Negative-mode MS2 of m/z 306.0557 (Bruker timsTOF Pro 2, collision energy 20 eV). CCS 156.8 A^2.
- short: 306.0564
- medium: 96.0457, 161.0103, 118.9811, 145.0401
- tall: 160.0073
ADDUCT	[M-H]-
FORMULA	C13H13N3O4S
SMILES	Cc1noc(C)c1S(=O)(=O)N1CC(=O)Nc2ccccc21
